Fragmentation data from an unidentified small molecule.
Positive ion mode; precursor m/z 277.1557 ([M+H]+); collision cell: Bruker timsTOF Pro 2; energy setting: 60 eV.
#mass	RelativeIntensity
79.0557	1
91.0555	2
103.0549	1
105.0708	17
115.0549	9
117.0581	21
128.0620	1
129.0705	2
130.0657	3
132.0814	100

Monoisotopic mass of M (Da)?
276.1474
Best-matching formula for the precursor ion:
C15H21N2O3+
Loss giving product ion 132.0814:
C6H11NO3
What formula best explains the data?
C15H20N2O3
What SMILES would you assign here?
CC(=O)N1CCc2ccccc2C1CC(=O)NCCO
